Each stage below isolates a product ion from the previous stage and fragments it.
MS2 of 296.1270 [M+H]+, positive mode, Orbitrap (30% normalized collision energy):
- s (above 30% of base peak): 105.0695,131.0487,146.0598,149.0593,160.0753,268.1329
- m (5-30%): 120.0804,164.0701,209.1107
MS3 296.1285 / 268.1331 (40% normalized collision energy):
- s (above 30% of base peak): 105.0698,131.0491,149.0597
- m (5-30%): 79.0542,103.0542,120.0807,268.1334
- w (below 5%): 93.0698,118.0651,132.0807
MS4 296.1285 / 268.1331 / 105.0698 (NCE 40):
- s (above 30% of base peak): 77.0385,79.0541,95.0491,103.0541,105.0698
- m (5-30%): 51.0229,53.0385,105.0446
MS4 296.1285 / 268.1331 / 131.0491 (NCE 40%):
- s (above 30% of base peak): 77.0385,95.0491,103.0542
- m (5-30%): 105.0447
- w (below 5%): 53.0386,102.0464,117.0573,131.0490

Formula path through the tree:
C18H18NO3+, minus CO gives C17H18NO2+, minus C9H9NO2 gives C8H9+
C18H18NO3+, minus CO gives C17H18NO2+, minus C8H11NO gives C9H7O+
- Candidate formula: C18H17NO3
- Molecular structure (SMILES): O=C(O)c1ccc(CCNC(=O)C2Cc3ccccc32)cc1
